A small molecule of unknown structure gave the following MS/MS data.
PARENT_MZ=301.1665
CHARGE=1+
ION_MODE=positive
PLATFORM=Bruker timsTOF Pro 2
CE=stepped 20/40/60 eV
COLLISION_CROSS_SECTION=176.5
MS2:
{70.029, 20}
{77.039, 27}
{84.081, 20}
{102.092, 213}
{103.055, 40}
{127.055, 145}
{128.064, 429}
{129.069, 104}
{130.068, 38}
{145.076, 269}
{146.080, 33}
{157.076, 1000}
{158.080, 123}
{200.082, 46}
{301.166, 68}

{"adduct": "[M+H]+", "formula": "C16H20N4O2", "smiles": "CC1CN(C(=O)NCc2ccc(-c3ccn[nH]3)cc2)CCO1"}
